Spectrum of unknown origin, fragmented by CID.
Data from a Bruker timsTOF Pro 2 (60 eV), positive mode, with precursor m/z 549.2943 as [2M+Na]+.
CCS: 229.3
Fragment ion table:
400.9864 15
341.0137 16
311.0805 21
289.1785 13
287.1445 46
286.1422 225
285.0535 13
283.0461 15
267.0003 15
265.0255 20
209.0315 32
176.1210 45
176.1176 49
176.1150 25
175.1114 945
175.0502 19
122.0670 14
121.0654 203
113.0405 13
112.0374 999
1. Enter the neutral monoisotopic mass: 263.1521
2. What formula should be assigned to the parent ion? C30H42N2NaO6+
3. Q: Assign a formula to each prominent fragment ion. 286.1422 C15H21NNaO3+, 175.1114 C12H15O+, 112.0374 C3H7NNaO2+
4. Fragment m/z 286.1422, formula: C15H21NNaO3+
5. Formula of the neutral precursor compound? C15H21NO3
6. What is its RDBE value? 6
7. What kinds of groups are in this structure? amide, methoxy, benzene ring
8. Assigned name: 2-methoxy-N-[1-(4-methoxyphenyl)cyclopentyl]acetamide
9. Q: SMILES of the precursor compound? COCC(=O)NC1(c2ccc(OC)cc2)CCCC1
